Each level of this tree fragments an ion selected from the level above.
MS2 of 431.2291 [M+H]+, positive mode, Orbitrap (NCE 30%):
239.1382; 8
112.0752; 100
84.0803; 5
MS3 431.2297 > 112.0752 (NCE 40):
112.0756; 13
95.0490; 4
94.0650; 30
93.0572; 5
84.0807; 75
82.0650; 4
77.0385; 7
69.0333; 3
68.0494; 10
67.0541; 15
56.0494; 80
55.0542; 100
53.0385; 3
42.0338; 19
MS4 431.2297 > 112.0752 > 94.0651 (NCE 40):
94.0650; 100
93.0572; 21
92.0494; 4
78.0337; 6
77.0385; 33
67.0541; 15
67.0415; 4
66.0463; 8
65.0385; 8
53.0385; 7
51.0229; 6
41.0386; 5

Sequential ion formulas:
C22H31N4O5+ -(C16H21N3O4)-> C6H10NO+ -(H2O)-> C6H8N+
Formula: C22H30N4O5
Name: 1-[3-(4-ETHOXY-3-METHOXYPHENYL)-1,2,4-OXADIAZOL-5-YL]-N-[(OXOLAN-2-YL)METHYL]PIPERIDINE-4-CARBOXAMIDE
Smiles: COc1cc(-c2noc(N3CCC(C(=O)NCC4CCCO4)CC3)n2)ccc1OCC
